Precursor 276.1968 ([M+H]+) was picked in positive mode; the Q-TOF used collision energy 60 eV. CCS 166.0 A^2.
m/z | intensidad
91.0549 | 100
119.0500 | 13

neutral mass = 275.1885
precursor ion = C17H26NO2+
fragments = 119.0500 C8H7O+, 91.0549 C7H7+
formula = C17H25NO2
rdbe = 6
name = N-{[1-(2-methoxyethyl)cyclopentyl]methyl}-2-methylbenzamide
smiles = COCCC1(CNC(=O)c2ccccc2C)CCCC1
